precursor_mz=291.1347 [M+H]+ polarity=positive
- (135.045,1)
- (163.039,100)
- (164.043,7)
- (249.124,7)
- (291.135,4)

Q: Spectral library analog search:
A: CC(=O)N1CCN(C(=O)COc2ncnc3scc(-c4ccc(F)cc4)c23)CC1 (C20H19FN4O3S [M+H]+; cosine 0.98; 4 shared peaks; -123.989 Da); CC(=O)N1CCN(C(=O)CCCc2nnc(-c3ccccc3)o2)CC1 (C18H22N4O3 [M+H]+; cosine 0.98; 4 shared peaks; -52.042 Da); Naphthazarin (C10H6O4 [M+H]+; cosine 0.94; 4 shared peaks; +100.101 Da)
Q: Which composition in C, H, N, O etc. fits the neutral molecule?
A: C15H18N2O4
Q: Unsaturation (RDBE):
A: 8
Q: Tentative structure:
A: COC(=O)c1ccc(C(=O)N2CCN(C(C)=O)CC2)cc1
Q: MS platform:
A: Bruker timsTOF Pro 2
Q: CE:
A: 20 eV
Q: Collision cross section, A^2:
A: 174.0
